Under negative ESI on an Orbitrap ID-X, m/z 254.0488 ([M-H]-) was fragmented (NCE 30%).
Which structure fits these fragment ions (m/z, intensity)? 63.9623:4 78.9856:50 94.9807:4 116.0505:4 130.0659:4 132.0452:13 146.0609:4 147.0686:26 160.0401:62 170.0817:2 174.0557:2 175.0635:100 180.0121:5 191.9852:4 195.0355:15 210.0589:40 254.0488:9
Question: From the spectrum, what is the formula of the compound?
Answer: C11H13NO4S
Question: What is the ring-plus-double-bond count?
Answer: 6
Question: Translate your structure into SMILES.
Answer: CC1Cc2cc(C(=O)O)ccc2N1S(C)(=O)=O
